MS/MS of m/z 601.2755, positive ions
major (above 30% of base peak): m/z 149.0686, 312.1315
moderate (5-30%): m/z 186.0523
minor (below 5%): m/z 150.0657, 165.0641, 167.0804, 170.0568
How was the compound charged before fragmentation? [2M+Na]+
exact_mass_neutral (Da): 289.1426
Molecular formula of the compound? C15H19N3O3
Q: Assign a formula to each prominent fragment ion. 312.1315 C15H19N3NaO3+
Deduced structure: CCOc1ccc(-c2nonc2NC(=O)CC(C)C)cc1
Which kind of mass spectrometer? Bruker timsTOF Pro 2
Collision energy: 60 eV
CCS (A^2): 267.2
